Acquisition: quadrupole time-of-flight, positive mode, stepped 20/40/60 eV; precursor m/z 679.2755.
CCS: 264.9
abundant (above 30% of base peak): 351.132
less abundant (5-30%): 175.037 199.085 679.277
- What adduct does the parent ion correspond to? [2M+Na]+
- What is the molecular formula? C18H20N2O4
- What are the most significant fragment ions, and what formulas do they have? 351.132 C18H20N2NaO4+, 199.085 C10H12N2NaO+, 175.037 C8H8NaO3+
- Calculate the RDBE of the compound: 10
- What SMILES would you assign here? C(C)(C)c1nc2cc(NC(=O)C3CC=CCC3C(=O)O)ccc2o1
